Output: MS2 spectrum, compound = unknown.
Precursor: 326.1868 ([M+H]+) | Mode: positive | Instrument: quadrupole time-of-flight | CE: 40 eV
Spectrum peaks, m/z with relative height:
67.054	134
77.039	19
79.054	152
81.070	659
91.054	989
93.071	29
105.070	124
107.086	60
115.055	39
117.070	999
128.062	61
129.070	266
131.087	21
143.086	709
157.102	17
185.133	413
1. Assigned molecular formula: C19H23N3O2
2. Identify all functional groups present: amide, benzene ring
3. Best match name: 2-benzyl-N-[1-(1,2,4-oxadiazol-3-yl)ethyl]bicyclo[2.2.1]heptane-2-carboxamide
4. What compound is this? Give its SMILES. CC(NC(=O)C1(Cc2ccccc2)CC2CCC1C2)c1ncon1
